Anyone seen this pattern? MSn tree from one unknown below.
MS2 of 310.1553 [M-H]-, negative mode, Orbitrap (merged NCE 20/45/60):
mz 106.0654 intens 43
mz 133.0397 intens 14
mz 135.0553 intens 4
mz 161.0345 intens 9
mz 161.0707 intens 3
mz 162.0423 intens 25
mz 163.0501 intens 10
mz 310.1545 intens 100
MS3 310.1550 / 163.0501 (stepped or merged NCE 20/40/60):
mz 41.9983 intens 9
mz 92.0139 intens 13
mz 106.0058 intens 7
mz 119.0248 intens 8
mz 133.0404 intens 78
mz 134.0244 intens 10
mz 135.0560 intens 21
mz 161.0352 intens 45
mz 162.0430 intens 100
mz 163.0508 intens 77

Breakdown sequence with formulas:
C18H20N3O2-, minus C10H13N gives C8H7N2O2-
What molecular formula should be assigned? C18H21N3O2. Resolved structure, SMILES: CN(CCCNc1cccc2c1NC(=O)CO2)c1ccccc1.
